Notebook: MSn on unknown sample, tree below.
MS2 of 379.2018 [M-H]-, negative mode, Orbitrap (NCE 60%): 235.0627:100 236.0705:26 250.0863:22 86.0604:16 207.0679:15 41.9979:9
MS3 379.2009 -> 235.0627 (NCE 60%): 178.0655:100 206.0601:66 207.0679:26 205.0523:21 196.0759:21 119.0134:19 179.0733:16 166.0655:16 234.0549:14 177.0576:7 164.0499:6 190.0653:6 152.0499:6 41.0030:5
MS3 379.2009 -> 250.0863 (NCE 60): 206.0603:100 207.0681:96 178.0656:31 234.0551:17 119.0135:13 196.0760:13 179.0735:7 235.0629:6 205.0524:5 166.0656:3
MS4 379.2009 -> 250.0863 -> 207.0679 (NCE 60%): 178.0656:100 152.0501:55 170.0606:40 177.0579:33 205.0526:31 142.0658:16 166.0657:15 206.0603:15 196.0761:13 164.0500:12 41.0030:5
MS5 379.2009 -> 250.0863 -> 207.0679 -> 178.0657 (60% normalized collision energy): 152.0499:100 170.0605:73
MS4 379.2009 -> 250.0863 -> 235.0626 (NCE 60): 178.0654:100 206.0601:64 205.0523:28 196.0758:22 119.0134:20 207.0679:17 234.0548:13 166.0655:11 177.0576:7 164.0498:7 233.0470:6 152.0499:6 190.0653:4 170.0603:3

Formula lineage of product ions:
C23H27N2O3- -(C7H15NO)-> C16H12NO2- -(C2H3O)-> C14H9NO- -(CHO)-> C13H8N-
C23H27N2O3- -(C7H15NO)-> C16H12NO2- -(CH3)-> C15H9NO2-
formula	C23H28N2O3
smiles	c1ccc2c(C(CNC(=O)CCC)c3ccc(OCC)c(OC)c3)c[nH]c2c1
name	N-[2-(4-ethoxy-3-methoxyphenyl)-2-(1H-indol-3-yl)ethyl]butanamide
